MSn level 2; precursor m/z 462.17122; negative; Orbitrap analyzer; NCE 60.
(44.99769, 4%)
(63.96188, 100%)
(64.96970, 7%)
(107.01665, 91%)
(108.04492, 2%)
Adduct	[M+HCOO]-
Candidate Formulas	C21H25ClFN5O (-0.4 ppm), C22H23N7S (-1.3 ppm), C21H27N3O4S (+1.9 ppm), C12H28ClN7O7 (-2.1 ppm), C19H29F2N3OS2 (+2.4 ppm); 64 CHNOPSFCl formulas within 5 ppm
Formula	C21H27N3O4S
Fragments	107.01665 C3H7O2S-, 64.96970 HO2S-, 63.96188 O2S-
Smiles	CCCS(=O)(=O)N1CCCc2cc(NC(=O)Nc3ccccc3OCC)ccc21
